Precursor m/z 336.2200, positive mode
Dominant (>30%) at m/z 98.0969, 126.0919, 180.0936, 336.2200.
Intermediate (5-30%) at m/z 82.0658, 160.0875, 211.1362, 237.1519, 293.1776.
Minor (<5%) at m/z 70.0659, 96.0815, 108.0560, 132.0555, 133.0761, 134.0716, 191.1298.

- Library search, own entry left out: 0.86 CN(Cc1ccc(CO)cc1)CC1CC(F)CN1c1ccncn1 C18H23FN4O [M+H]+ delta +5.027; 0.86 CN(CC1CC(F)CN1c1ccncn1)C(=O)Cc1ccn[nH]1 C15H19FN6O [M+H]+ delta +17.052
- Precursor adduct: [M+H]+
- Formula: C17H26FN5O
- Peak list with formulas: 293.1776 C15H22FN4O+, 211.1362 C10H16FN4+, 180.0936 C9H11FN3+, 126.0919 C7H12NO+, 98.0969 C6H12N+
- Which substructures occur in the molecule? amide; secondary amine; piperidine; pyrrolidine; pyrimidine
- What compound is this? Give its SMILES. CC1NCCCC1C(=O)N(C)CC1CC(F)CN1c1ccncn1
- What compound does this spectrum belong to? N-{[(2S,4S)-4-fluoro-1-(pyrimidin-4-yl)pyrrolidin-2-yl]methyl}-N,2-dimethylpiperidine-3-carboxamide
- Instrument: Bruker timsTOF Pro 2
- Energy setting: stepped 20/40/60 eV
- CCS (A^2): 177.7
